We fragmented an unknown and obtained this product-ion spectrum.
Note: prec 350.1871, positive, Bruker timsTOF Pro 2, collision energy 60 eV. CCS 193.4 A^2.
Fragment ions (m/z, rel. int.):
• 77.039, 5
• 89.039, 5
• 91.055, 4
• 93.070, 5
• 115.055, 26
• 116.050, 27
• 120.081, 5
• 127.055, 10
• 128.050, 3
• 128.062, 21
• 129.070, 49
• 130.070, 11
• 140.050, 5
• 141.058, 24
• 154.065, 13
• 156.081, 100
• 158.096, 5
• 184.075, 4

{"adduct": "[M+H]+", "formula": "C21H23N3O2", "rdbe": "12", "groups": "amide, methoxy, benzene ring, pyridine", "smiles": "c1(C)ccc2nc(C)c(C(=O)NCc3ncc(C)c(OC)c3C)cc2c1", "name": "N-[(4-methoxy-3,5-dimethylpyridin-2-yl)methyl]-2,6-dimethylquinoline-3-carboxamide"}
